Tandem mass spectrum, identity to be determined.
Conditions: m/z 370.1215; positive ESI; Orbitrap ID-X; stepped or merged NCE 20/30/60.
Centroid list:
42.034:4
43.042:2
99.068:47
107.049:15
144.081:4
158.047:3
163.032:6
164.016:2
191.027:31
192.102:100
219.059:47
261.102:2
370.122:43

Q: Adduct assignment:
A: [M+H]+
Q: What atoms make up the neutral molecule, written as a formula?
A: C19H19N3O3S
Q: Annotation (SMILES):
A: O=C(COc1ccccc1)NCCCn1nc(-c2cccs2)ccc1=O
